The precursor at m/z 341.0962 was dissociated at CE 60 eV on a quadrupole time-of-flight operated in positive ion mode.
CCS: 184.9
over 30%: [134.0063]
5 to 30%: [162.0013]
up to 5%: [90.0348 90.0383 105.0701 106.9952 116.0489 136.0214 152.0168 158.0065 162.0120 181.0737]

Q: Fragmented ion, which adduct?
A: [M+H]+
Q: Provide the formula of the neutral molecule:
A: C18H16N2O3S
Q: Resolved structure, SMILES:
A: O=C(c1ccc2ncsc2c1)N1CCOC(c2cccc(O)c2)C1
